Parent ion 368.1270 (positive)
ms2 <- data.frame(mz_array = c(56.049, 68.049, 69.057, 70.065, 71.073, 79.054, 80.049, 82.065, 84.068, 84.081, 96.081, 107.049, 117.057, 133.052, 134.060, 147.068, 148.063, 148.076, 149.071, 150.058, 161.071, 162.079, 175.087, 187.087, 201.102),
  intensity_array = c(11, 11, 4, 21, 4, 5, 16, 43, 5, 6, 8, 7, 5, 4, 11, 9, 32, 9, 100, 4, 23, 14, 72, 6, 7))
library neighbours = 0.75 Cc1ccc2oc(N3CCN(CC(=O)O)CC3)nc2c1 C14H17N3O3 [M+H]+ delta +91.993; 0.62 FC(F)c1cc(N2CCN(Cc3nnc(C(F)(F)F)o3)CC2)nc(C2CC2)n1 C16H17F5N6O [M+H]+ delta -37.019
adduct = [M+H]+
neutral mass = 367.1202
formula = C16H21N3O5S
fragments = 175.087 C10H11N2O+, 162.079 C9H10N2O+, 161.071 C9H9N2O+, 149.071 C8H9N2O+, 148.063 C8H8N2O+, 82.065 C5H8N+, 80.049 C5H6N+, 70.065 C4H8N+
smiles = Cc1ccc2oc(N3CCN(CCS(=O)(=O)CC(=O)O)CC3)nc2c1
instrument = Orbitrap ID-X
collision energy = 60% (normalized)
